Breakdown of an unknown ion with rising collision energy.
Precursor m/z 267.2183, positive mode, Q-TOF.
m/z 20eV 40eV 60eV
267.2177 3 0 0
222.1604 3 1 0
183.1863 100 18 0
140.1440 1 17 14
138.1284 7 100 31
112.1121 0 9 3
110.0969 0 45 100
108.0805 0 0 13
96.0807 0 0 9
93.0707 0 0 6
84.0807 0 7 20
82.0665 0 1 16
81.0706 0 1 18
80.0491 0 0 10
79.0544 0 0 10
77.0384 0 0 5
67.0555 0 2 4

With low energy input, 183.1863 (C11H23N2+) is the prominent product ion; with high energy input, 110.0969 (C7H12N+) is.
1. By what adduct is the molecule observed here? [M+H]+
2. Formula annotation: C14H26N4O
3. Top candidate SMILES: Cc1nnc(C(C)N2CCC(CCN(C)C)CC2)o1
